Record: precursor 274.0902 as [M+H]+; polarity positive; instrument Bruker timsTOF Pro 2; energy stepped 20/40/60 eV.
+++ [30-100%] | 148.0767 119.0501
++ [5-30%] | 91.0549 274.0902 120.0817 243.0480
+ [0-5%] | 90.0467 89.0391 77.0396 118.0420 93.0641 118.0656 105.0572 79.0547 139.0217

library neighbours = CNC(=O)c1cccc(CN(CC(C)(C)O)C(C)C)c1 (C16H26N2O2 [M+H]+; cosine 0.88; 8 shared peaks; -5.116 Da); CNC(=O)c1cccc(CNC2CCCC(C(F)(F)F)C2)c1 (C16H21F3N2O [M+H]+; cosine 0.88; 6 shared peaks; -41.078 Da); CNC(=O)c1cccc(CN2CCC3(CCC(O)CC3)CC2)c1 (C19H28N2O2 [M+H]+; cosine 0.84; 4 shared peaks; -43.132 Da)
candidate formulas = C15H15NO2S (+2.1 ppm), C10H10F3N5O (-3.0 ppm), C10H15F4NOS (+6.9 ppm); 27 CHNOPSFCl formulas within 10 ppm
formula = C15H15NO2S
diagnostic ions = 91.0549 = benzyl/tropylium, 77.0396 = phenyl
rdbe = 9
smiles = CNC(=O)c1cccc(CSc2ccccc2O)c1
